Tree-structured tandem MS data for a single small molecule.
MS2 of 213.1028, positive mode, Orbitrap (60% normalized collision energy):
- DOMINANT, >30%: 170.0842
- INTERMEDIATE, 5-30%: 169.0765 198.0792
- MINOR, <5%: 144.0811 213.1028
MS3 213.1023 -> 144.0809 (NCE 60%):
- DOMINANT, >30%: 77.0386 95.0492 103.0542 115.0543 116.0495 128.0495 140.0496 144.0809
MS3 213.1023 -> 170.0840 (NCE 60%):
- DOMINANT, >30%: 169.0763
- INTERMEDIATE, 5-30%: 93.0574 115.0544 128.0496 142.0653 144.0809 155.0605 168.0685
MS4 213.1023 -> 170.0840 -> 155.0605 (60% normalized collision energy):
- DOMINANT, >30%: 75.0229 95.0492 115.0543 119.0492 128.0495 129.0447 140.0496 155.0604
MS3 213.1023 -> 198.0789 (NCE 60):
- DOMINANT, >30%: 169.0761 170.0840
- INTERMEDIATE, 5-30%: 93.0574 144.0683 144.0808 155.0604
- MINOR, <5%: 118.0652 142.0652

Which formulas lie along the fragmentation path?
C13H13N2O+ -(C2H3O)-> C11H10N2+ -(CH3)-> C10H7N2+
C13H13N2O+ -(CH3)-> C12H10N2O+
{"adduct": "[M+H]+", "formula": "C13H12N2O", "name": "Harmine", "smiles": "c1cnc(C)c2[nH]c3cc(OC)ccc3c12"}
